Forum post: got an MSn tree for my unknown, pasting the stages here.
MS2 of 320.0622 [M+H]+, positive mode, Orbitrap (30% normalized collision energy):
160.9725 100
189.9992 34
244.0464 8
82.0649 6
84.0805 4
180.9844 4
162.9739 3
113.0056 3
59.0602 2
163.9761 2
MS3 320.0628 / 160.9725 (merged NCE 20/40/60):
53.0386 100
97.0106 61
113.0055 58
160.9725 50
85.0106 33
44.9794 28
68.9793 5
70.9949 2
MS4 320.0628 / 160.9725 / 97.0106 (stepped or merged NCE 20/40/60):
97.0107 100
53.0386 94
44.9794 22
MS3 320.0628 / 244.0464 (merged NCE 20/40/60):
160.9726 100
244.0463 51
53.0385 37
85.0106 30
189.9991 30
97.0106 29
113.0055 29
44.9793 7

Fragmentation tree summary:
C12H18NO5S2+, minus C7H13NO3 gives C5H5O2S2+, minus O2S gives C5H5S+
C12H18NO5S2+, minus C2H4O3 gives C10H14NO2S2+
Chemical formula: C12H17NO5S2
What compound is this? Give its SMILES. C1CC(OCC(=O)O)CCN1S(=O)(=O)c1sccc1C
